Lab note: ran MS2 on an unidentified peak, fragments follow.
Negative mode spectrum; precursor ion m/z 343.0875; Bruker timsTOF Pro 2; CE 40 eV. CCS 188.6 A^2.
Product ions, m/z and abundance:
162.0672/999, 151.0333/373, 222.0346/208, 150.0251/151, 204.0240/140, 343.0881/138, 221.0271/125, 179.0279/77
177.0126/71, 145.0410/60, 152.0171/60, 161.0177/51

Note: [M-H]- assumed; M = 343.0875 + 1.0073 = 344.0948 Da.
formula_candidates=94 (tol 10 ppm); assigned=C16H16N4O3S; error=+1.4 ppm; rdbe=11
Consistent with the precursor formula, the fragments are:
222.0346 C9H8N3O2S-, loss of C7H7NO
204.0240 C9H6N3OS-, loss of C7H9NO2
179.0279 C8H7N2OS-, loss of C8H8N2O2
177.0126 C8H5N2OS-, loss of C8H10N2O2
161.0177 C8H5N2S-, loss of C8H10N2O3
151.0333 C7H7N2S-, loss of C9H8N2O3
Matched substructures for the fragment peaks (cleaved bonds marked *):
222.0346 *Nc1nc(-c2cc(C(N)=O)oc2C)cs1
204.0240 *c1csc(NC(=O)C(*)n2cccc2)n1
179.0279 *Nc1nc(-c2cc(*)oc2C)cs1
177.0126 *Nc1nc(-c2cc(*)oc2C)cs1
Spectrum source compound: Cc1oc(C(N)=O)cc1-c1csc(NC(=O)C(C)n2cccc2)n1, C16H16N4O3S.
